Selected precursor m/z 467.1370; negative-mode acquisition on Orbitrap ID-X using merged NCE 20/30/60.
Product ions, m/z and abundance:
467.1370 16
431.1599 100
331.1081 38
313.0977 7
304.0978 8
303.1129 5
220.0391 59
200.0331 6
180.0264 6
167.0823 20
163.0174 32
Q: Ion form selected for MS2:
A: [M+Cl]-
Q: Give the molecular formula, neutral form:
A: C20H24F4N2O4
Q: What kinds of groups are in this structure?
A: amide, ketone, carbamate, benzene ring, piperidine, trifluoromethyl, aryl fluoride
Q: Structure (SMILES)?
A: CC(C)(C)OC(=O)N1CCC(C(=O)NCC(=O)c2ccc(F)c(C(F)(F)F)c2)CC1
